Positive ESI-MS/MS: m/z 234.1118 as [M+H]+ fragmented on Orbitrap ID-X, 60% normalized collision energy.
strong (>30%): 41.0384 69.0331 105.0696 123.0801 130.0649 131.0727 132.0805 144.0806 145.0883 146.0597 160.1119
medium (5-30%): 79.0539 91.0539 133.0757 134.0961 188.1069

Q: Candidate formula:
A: C13H15NO3
Q: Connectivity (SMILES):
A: Cc1ccc(N2CCC(C(=O)O)C2=O)cc1C
